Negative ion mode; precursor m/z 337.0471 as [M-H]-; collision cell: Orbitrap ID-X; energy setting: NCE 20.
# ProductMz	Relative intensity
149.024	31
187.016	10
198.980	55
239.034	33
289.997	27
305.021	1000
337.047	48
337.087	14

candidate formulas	C13H17F2O4PS (-2.8 ppm), C16H15ClO6 (-4.0 ppm), C12H11ClN6O4 (+4.0 ppm); 60 CHNOPSFCl formulas within 5 ppm
formula	C16H15ClO6
np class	Polyketides > Phloroglucinols
name	Griseophenone B
smiles	COc1cc(O)c(C(=O)c2c(C)cc(O)cc2OC)c(O)c1Cl
main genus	Penicillium
